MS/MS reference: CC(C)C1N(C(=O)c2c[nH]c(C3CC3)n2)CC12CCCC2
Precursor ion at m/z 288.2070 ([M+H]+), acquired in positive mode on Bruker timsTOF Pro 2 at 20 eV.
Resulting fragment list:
dominant [> 30 %]: 135.0560 [C7H7N2O+] 152.0825 [C7H10N3O+] 164.0827 [C8H10N3O+] 288.2078 [C17H26N3O+]
intermediate [5–30 %]: 154.1598 [C10H20N+]
minor [≤ 5 %]: 81.0710 [C6H9+] 95.0862 [C7H11+] 137.1331 [C10H17+]
CCS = 175.3
